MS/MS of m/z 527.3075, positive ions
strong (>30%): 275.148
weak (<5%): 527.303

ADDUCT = [2M+Na]+
FORMULA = C12H20N4O2
FRAGMENTS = 275.148 C12H20N4NaO2+
RDBE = 5
INSTRUMENT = Bruker timsTOF Pro 2
COLLISION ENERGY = 20 eV
CCS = 242.8
